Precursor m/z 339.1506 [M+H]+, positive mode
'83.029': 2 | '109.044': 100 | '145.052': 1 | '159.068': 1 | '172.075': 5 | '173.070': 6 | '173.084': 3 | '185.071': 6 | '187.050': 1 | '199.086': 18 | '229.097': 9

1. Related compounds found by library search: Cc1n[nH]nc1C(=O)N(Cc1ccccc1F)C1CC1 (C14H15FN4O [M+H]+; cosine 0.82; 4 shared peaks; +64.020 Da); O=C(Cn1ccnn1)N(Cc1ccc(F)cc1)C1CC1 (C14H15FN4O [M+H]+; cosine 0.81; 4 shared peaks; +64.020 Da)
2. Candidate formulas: C14H24ClF5O (-0.8 ppm), C20H19FN2O2 (+0.8 ppm), C13H27N2O4PS (+1.2 ppm), C19H24ClFO2 (-4.6 ppm), C15H19F5N2O (+4.6 ppm); 27 CHNOPSFCl formulas within 5 ppm
3. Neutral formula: C20H19FN2O2
4. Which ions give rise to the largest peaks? 229.097 C13H13N2O2+, 199.086 C12H11N2O+, 185.071 C11H9N2O+, 173.070 C10H9N2O+, 109.044 C7H6F+
5. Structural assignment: Fc1ccc(COc2cccc3ccc(N4CCOCC4)nc23)cc1
6. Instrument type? Orbitrap ID-X
7. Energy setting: 60% (normalized)
